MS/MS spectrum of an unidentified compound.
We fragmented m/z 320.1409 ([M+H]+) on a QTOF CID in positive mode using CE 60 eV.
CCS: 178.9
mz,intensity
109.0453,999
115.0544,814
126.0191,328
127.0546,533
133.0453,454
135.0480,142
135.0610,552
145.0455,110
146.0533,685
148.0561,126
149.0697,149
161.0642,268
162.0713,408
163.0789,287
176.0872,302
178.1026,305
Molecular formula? C16H18FN3O3. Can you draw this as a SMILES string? c1(C2C(NC(=O)c3cc(OC)no3)CCN2C)ccc(F)cc1.
